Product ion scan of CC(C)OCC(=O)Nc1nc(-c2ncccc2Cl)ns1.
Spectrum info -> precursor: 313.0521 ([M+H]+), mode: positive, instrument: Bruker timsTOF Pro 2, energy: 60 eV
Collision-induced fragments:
75.0017, int 5
111.9954, int 12 <C5H3ClN+>
139.0062, int 100
170.9783, int 23
185.9894, int 3
213.0004, int 5
CCS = 171.6
